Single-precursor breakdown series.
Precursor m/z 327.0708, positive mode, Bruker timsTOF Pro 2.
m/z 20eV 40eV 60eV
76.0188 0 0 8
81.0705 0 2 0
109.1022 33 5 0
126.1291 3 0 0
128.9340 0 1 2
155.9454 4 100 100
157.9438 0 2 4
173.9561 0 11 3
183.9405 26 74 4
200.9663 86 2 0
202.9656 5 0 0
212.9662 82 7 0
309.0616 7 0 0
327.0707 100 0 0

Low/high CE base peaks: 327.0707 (C14H20BrN2O2+) / 155.9454 (C5H3BrN+).
Q: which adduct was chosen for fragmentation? [M+H]+
Which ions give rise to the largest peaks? 212.9662 C7H6BrN2O+; 200.9663 C6H6BrN2O+; 183.9405 C6H3BrNO+; 155.9454 C5H3BrN+; 109.1022 C8H13+
State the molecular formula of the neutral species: C14H19BrN2O2
Best-matching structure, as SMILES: CC1CC(CCNC(=O)c2ncccc2Br)CCO1
